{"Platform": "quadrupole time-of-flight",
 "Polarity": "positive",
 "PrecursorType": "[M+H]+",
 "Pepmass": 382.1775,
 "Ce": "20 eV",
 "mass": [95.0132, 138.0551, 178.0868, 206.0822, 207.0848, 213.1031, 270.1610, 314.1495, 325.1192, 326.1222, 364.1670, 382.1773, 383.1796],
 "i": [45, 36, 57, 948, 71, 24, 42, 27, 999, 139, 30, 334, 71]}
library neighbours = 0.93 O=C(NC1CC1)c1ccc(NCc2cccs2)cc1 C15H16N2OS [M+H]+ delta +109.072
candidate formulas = C19H20FN7O (-2.9 ppm), C21H23N3O4 (+3.6 ppm), C11H24ClF4N7O (+9.2 ppm), C10H24F4N7O2P (+9.7 ppm); 79 CHNOPSFCl formulas within 10 ppm
formula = C21H23N3O4
precursor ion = C21H24N3O4+
rdbe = 12
name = N-[3-(cyclopropylcarbamoyl)phenyl]-1-(furan-2-carbonyl)piperidine-3-carboxamide
smiles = c1ccoc1C(=O)N1CCCC(C(=O)Nc2cccc(C(=O)NC3CC3)c2)C1
